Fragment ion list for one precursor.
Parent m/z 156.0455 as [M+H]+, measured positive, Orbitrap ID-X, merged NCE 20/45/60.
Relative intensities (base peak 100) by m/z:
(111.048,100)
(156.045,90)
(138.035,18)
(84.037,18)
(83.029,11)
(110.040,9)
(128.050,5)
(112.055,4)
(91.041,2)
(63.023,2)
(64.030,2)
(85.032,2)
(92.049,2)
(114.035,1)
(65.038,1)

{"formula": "C7H6FNO2", "smiles": "O=C(O)Cc1cncc(F)c1"}
